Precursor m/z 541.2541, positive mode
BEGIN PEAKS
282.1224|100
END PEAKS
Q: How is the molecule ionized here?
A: [2M+Na]+
Q: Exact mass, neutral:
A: 259.1321
Q: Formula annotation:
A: C14H17N3O2
Q: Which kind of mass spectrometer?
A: Bruker timsTOF Pro 2
Q: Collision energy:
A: 60 eV
Q: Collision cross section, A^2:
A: 238.2
